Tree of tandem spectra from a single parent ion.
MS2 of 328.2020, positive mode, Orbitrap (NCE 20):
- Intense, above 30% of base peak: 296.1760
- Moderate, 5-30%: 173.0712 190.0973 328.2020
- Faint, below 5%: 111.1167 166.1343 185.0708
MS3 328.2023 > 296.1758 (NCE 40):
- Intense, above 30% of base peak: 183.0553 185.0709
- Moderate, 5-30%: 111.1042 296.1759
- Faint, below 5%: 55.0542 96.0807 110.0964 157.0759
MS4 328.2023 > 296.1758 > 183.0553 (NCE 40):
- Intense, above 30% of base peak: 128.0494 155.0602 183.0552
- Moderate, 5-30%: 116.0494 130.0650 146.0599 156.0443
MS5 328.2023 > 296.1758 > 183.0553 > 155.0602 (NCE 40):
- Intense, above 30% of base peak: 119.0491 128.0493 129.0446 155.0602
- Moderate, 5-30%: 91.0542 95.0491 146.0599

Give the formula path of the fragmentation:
C19H26N3O2+ -(CH4O)-> C18H22N3O+ -(C7H15N)-> C11H7N2O+ -(CO)-> C10H7N2+
{"adduct": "[M+H]+", "formula": "C19H25N3O2", "smiles": "COCc1c(C(=O)N2CC(C)CC(C)C2)cnn1-c1ccccc1"}
